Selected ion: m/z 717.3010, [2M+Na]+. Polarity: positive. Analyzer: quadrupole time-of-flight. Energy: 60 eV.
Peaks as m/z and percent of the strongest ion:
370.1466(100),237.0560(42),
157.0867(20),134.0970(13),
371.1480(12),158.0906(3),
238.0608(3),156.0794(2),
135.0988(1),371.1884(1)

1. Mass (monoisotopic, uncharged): 347.1555
2. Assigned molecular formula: C19H25NO3S
3. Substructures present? methoxy; aniline nitrogen; sulfonamide; benzene ring
4. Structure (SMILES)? COc1ccc(C(C)C)cc1S(=O)(=O)Nc1c(C)cc(C)cc1C
